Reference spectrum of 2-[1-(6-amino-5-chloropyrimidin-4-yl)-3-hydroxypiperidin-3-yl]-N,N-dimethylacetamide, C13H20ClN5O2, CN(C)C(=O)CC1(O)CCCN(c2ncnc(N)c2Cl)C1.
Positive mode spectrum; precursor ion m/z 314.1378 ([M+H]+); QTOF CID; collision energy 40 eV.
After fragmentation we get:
strong (>30%): 223.075 [C10H12ClN4+] 227.070 [C9H12ClN4O+] 157.028
medium (5-30%): 152.108 [C9H14NO+] 251.070 [C11H12ClN4O+] 145.028 72.045 [C3H6NO+] 171.044
